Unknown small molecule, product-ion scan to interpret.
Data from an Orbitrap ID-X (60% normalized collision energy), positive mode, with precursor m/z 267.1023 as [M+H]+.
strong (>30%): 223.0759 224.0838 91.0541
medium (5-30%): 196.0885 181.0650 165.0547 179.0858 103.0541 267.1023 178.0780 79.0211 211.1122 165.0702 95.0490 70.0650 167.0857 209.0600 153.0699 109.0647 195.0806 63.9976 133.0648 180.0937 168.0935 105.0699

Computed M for [M+H]+: 267.1023 - 1.0073 = 266.0950
With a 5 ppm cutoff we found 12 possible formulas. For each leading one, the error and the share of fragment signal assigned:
C10H14N6OS +0.2 ppm, 61%
C9H16ClFN4O2 +1.7 ppm, 51%
C8H16FN4O3P +2.3 ppm, 90%
C17H14O3 +2.7 ppm, 93%
Tie-break: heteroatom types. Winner C17H14O3 (+2.7 ppm, RDBE 11); runner-up C8H16FN4O3P needs more element kinds.
Product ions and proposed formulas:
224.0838 C15H12O2+, loss of C2H3O
223.0759 C15H11O2+, loss of C2H4O
209.0600 C14H9O2+, loss of C3H6O
195.0806 C14H11O+, loss of C3H4O2
179.0858 C14H11+, loss of C3H4O3
178.0780 C14H10+, loss of C3H5O3
133.0648 C9H9O+, loss of C8H6O2
Interpreted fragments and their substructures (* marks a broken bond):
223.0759 *c1cc(*)c2c(=O)c(-c3ccccc3)coc2c1
Identified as 5-Methyl-7-methoxyisoflavone (C17H14O3); SMILES: COc1cc(C)c2c(=O)c(-c3ccccc3)coc2c1
